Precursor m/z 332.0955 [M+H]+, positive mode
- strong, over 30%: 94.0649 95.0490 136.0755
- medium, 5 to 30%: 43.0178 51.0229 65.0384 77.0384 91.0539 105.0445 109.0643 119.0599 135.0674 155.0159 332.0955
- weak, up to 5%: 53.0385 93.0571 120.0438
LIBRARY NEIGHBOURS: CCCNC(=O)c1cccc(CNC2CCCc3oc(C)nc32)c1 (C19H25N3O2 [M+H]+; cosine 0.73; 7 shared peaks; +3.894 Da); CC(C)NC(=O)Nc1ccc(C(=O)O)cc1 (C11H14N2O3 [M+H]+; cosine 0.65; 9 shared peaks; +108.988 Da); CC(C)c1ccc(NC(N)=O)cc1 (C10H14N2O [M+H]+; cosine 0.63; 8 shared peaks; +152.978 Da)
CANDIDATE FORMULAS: C7H13ClF3N9O (-0.4 ppm), C16H15FN3O2P (-1.1 ppm), C17H17NO4S (+1.2 ppm), C14H18FNO5S (-2.3 ppm), C12H18ClN5O2S (+3.8 ppm); 31 CHNOPSFCl formulas within 5 ppm
FORMULA: C17H17NO4S
PRECURSOR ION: C17H18NO4S+
FRAGMENTS: 136.0755 C8H10NO+, 94.0649 C6H8N+, 91.0539 C7H7+, 77.0384 C6H5+, 43.0178 C2H3O+
RDBE: 10
SMILES: CC(=O)Nc1ccc(C(=O)CS(=O)(=O)c2ccc(C)cc2)cc1
NAME: N-(4-{2-[(4-methylphenyl)sulfonyl]acetyl}phenyl)acetamide
INSTRUMENT: Orbitrap ID-X, MSn scans merged into one pseudo-MS2
COLLISION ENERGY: stepped or merged NCE 15/20/40/60
